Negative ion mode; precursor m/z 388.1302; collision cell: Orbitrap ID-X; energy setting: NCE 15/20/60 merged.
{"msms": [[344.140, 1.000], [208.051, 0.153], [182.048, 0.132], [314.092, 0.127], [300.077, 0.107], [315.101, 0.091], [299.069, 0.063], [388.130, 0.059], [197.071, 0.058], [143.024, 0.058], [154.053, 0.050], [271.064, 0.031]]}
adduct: [M-H]-
neutral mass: 389.1376
candidate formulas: C22H19N3O4 (-0.2 ppm), C16H24ClF4NO3 (-1.6 ppm), C18H26F2NO2PS (-3.9 ppm); 62 CHNOPSFCl formulas within 5 ppm
formula: C22H19N3O4
fragments: 344.140 C21H18N3O2-, 314.092 C19H12N3O2-, 300.077 C18H10N3O2-, 208.051 C12H6N3O-
smiles: CCOc1ccc(-c2[nH]nc3nc(-c4cccc(OC)c4)cc(C(=O)O)c23)cc1
